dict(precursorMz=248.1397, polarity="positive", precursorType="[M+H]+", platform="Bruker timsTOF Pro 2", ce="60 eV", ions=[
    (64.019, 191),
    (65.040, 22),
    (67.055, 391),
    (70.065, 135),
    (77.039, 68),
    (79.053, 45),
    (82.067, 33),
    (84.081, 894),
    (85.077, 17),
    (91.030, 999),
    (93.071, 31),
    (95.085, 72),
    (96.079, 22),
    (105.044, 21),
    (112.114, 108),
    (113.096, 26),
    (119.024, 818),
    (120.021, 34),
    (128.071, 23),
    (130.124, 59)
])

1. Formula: C13H17N3O2
2. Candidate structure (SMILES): N#Cc1c[nH]c(C(=O)N2CCCCC2CCO)c1
